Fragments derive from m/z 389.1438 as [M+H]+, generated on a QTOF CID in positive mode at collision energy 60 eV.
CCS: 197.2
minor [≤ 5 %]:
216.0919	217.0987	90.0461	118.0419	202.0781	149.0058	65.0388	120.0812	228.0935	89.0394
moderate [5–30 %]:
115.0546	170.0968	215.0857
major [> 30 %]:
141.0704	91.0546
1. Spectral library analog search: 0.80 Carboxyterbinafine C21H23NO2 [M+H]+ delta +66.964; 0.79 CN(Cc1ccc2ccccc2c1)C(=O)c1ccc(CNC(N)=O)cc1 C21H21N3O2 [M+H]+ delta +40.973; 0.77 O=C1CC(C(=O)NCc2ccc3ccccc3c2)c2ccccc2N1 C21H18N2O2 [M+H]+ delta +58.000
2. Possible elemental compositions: C13H20F4N4O5 (-1.2 ppm), C22H20N4OS (+1.9 ppm), C12H21FN10S2 (-2.8 ppm), C14H24N6O3S2 (+3.6 ppm), C23H21N2O2P (+6.3 ppm); 126 CHNOPSFCl formulas within 10 ppm
3. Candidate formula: C22H20N4OS
4. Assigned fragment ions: 170.0968 C12H12N+, 141.0704 C11H9+, 91.0546 C7H7+
5. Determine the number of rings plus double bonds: 15
6. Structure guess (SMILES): c1cccc2cc(CN(C)C(=O)c3ccc(CSc4nnc[nH]4)cc3)ccc12
